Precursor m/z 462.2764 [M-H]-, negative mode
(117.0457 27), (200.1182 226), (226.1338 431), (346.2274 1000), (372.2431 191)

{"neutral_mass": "463.2835", "candidate_formulas": "C28H37N3O3 (+0.4 ppm), C21H43ClN5O2P (-1.3 ppm), C16H40F2N7O4P (-2.3 ppm); 37 CHNOPSFCl formulas within 5 ppm", "formula": "C28H37N3O3", "fragments": "372.2431 C25H30N3-; 346.2274 C23H28N3-; 226.1338 C14H16N3-", "class": "Benzimidazoles", "smiles": "CCOCCn1c(C2CCN(CCc3ccc(C(C)(C)C(=O)O)cc3)CC2)nc2ccccc21", "name": "Bilastine", "instrument": "Orbitrap ID-X", "collision_energy": "NCE 30"}
